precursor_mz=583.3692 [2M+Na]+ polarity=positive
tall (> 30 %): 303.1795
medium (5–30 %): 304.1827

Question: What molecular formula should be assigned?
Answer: C14H24N4O2
Question: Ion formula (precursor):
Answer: C28H48N8NaO4+
Question: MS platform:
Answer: Bruker timsTOF Pro 2
Question: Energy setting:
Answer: 20 eV
Question: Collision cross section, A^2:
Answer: 246.4
